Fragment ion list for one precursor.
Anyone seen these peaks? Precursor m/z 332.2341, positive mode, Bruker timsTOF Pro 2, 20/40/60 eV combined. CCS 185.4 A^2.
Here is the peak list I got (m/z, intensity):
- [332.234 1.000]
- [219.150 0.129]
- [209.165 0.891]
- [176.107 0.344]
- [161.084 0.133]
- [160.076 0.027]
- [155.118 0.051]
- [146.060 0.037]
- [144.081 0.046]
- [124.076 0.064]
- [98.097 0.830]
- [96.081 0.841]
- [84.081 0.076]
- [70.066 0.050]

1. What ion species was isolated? [M+H]+
2. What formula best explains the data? C19H29N3O2
3. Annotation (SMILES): COc1ccccc1NC1CCN(CC(=O)N2CCCCC2)CC1
4. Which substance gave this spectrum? 2-{4-[(2-methoxyphenyl)amino]piperidin-1-yl}-1-(piperidin-1-yl)ethan-1-one
